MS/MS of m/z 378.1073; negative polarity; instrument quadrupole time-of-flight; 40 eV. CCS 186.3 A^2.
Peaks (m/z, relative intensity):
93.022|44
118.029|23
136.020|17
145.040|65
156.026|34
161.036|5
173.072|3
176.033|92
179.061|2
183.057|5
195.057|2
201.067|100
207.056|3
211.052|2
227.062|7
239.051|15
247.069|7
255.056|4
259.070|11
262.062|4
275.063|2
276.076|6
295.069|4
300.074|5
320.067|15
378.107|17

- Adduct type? [M-H]-
- State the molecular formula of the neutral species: C18H16F3N3O3
- Top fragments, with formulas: 320.067 C15H9F3N3O2-; 201.067 C11H9N2O2-; 176.033 C7H5F3NO-; 156.026 C7H4F2NO-; 145.040 C8H5N2O-; 136.020 C7H3FNO-; 118.029 C7H4NO-; 93.022 C5H3NO-
- Can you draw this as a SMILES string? O=C(Nc1ccccc1C(=O)NC1CC1)c1ccnc(OCC(F)(F)F)c1
- What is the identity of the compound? N-[2-(cyclopropylcarbamoyl)phenyl]-2-(2,2,2-trifluoroethoxy)pyridine-4-carboxamide
